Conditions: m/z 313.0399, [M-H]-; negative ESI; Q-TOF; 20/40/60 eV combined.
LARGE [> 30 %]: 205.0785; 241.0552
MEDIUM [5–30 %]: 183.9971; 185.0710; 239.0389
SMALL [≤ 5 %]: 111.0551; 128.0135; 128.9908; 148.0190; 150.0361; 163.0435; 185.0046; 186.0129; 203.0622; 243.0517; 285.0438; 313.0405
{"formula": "C13H12ClFN2O4", "smiles": "O=C(O)C(=O)N1CCN(C(=O)c2ccc(F)c(Cl)c2)CC1"}
